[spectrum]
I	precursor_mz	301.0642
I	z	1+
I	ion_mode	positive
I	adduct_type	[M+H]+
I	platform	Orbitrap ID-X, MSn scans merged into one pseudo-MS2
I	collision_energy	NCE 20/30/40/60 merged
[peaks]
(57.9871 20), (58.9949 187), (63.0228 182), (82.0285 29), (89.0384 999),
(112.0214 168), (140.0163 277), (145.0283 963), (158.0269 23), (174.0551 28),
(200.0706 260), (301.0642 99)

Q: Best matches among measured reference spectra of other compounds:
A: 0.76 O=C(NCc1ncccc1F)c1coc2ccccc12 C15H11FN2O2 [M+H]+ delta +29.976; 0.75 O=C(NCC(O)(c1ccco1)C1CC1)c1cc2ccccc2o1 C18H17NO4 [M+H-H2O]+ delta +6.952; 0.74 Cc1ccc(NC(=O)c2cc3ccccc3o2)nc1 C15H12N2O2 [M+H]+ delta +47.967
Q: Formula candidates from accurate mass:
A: C15H12N2O3S (+0.2 ppm), C6H12F4N2O7 (-3.8 ppm), C10H12F4N2O2S (+4.5 ppm); 31 CHNOPSFCl formulas within 5 ppm
Q: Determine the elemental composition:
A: C15H12N2O3S
Q: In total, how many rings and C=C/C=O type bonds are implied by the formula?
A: 11
Q: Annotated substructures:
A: amide, benzene ring, furan, thiazole
Q: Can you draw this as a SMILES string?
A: O=C(c1cc2ccccc2o1)N1CC(Oc2nccs2)C1
